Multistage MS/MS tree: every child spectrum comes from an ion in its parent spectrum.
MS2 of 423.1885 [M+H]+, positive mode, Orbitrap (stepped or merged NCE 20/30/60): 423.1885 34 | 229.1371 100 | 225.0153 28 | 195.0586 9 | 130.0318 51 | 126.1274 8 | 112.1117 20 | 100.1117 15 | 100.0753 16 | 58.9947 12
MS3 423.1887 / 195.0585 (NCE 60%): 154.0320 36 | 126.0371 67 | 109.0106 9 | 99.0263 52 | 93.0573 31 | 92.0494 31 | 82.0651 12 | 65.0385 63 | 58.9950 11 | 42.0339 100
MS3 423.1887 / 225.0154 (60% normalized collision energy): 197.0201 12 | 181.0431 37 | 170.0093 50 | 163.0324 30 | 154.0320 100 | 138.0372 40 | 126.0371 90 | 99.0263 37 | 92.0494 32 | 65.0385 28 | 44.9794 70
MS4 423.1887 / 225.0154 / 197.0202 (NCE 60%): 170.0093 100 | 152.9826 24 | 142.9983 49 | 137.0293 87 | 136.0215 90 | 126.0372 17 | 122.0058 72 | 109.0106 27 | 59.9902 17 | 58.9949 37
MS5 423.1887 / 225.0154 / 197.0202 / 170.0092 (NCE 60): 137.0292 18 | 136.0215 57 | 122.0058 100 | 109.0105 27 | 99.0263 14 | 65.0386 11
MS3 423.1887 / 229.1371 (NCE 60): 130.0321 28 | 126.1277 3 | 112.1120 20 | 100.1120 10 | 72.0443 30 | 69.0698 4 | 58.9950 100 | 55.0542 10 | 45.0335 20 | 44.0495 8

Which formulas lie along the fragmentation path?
C20H31N4O2S2+, minus C11H20N2OS gives C9H11N2OS+
C20H31N4O2S2+, minus C11H22N2O gives C9H9N2OS2+, minus CO gives C8H9N2S2+, minus CHN gives C7H8NS2+
C20H31N4O2S2+, minus C9H10N2OS gives C11H21N2OS+
Elemental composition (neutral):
C20H30N4O2S2
Give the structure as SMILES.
Cc1sc2nc(CSC(C)C(=O)NCCN3CCCC(C)C3)[nH]c(=O)c2c1C
